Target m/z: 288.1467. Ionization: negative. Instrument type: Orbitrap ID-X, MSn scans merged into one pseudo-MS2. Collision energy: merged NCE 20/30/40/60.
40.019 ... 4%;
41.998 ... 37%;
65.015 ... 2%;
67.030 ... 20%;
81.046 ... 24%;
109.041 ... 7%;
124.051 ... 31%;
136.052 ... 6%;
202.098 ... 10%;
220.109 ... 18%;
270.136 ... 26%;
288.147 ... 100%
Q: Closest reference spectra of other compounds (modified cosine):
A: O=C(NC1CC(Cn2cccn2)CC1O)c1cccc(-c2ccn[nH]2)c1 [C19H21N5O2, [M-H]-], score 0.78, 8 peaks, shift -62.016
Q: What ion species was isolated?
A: [M-H]-
Q: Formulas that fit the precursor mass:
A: C14H19N5O2 (+0.4 ppm), C9H22F3N5S (-2.9 ppm), C11H20FN5O3 (-3.6 ppm), C13H23NO6 (+5.0 ppm); 8 CHNOPSFCl formulas within 5 ppm
Q: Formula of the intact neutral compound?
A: C14H19N5O2
Q: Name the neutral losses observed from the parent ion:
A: H2O (water) to 270.136
Q: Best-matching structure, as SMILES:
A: Cc1cc(=O)[nH]c(NC2CC(Cn3cccn3)CC2O)n1
